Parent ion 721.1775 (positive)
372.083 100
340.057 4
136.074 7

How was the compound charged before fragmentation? [2M+Na]+. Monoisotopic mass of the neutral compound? 349.0937. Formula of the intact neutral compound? C15H15F4NO4. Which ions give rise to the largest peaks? 136.074 C6H11NNaO+. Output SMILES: C1CN(C(=O)c2ccc(F)cc2C(F)(F)F)C(COC)(C(=O)O)C1. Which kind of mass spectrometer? Bruker timsTOF Pro 2. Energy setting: 20/40/60 eV combined. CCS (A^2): 240.8.
